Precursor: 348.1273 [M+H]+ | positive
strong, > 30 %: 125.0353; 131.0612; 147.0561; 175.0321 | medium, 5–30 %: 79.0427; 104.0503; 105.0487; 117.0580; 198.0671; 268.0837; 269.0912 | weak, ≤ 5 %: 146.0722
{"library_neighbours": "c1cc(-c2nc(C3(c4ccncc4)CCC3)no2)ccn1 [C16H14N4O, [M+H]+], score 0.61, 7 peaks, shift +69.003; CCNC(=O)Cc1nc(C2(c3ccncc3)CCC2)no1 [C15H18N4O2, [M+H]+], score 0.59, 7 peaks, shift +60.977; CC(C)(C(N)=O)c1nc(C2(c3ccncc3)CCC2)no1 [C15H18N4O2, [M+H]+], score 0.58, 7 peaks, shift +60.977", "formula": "C16H15F2N5O2", "fragments": "268.0837 C13H10N5O2+; 131.0612 C5H8FN2O+", "smiles": "Cn1nc(-c2nc(C3(c4ccncc4)CCC3)no2)cc1OC(F)F", "instrument": "Bruker timsTOF Pro 2", "collision_energy": "60 eV", "ccs": "188.5"}
